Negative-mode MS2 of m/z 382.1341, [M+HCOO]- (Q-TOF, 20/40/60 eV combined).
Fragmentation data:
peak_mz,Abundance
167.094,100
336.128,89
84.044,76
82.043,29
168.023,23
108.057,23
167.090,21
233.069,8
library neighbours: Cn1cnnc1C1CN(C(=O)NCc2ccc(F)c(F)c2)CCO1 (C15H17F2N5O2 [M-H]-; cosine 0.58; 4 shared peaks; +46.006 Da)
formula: C15H17F2N5O2
precursor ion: C16H18F2N5O4-
neutral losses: CH2O2 (formic acid from the adduct) to 336.128
smiles: C1(c2nncn2C)CN(C(=O)NCc2cc(F)ccc2F)CCO1
